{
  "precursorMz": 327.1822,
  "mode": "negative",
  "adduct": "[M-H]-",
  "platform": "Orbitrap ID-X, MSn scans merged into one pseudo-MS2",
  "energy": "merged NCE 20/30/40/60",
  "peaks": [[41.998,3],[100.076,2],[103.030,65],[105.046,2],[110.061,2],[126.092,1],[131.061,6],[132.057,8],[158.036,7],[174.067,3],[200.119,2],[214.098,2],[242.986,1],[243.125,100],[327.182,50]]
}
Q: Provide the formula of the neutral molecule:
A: C18H24N4O2
Q: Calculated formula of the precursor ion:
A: C18H23N4O2-
Q: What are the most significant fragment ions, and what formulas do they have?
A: 243.125 C13H15N4O-; 132.057 C7H6N3-; 103.030 C6H3N2-
Q: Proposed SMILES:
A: CCC(C)C(=O)N1CCCC(C(=O)NCc2ccnc(C#N)c2)C1
